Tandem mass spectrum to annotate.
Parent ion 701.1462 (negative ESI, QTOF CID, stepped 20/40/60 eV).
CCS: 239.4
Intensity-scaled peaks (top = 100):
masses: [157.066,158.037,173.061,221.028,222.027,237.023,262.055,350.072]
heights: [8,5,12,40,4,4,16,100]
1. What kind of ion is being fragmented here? [2M-H]-
2. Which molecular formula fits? C16H17NO6S
3. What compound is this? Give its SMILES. COc1ccc(S(=O)(=O)N2CCOCC2C(=O)O)c2ccccc12
4. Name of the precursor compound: 4-[(4-methoxynaphthalen-1-yl)sulfonyl]morpholine-3-carboxylic acid
